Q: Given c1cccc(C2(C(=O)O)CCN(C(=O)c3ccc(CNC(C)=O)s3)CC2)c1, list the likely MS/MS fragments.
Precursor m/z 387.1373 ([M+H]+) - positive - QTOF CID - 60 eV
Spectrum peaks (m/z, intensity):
peak_list = {78.0345: (25, "C5H4N+"), 97.0110: (66, "C5H5S+"), 110.9905: (34, "C5H3OS+"), 112.0221: (100, "C5H6NS+"), 124.0225: (4, "C6H6NS+"), 140.0175: (6, "C6H6NOS+"), 158.0975: (9, "C11H12N+"), 182.0276: (17, "C8H8NO2S+")}
